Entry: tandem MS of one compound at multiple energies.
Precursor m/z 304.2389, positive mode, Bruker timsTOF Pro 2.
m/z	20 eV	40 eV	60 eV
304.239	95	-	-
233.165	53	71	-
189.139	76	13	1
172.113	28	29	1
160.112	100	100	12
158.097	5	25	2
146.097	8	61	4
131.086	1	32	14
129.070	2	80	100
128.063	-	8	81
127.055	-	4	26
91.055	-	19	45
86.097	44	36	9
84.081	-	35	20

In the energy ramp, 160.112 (C11H14N+) starts as the base peak and 129.070 (C10H9+) ends as it.
{"adduct": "[M+H]+", "fragments": "233.165 C14H21N2O+, 189.139 C12H17N2+, 172.113 C12H14N+, 160.112 C11H14N+, 158.097 C11H12N+, 146.097 C10H12N+, 131.086 C10H11+, 129.070 C10H9+", "formula": "C18H29N3O", "smiles": "CN(CC(O)CN1CC(CN)C(c2ccccc2)C1)C1CC1"}
